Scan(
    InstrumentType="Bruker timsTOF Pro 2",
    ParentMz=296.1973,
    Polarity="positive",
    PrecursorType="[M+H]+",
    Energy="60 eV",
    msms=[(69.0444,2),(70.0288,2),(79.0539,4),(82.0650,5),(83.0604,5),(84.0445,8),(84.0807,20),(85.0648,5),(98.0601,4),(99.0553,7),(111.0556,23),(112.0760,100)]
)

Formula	C15H25N3O3
Smiles	COC1(CCN2CC(C)OC(c3nnc(C)o3)C2)CCC1
